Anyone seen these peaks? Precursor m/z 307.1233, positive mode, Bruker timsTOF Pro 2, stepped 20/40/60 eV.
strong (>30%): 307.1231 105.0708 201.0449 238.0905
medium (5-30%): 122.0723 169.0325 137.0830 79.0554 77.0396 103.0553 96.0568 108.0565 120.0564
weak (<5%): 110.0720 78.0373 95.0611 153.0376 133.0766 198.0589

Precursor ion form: [M+H]+
Which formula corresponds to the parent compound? C14H18N4O2S
SMILES: Cc1ccc(S(=O)(=O)N2CCCC2c2ncn[nH]2)c(C)c1
